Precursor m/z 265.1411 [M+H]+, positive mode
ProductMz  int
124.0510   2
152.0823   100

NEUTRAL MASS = 264.1335
CANDIDATE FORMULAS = C11H16N6O2 (+1.3 ppm), C16H18F2O (+4.7 ppm), C13H22F2OS (-8.0 ppm); 16 CHNOPSFCl formulas within 10 ppm
FORMULA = C11H16N6O2
PRECURSOR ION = C11H17N6O2+
GROUPS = urea; pyrazole
SMILES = CCc1cc(NC(=O)NCc2nc(C)no2)n(C)n1
NAME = 3-(3-ethyl-1-methyl-1H-pyrazol-5-yl)-1-[(3-methyl-1,2,4-oxadiazol-5-yl)methyl]urea
INSTRUMENT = Bruker timsTOF Pro 2
COLLISION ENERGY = 20 eV
CCS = 164.4
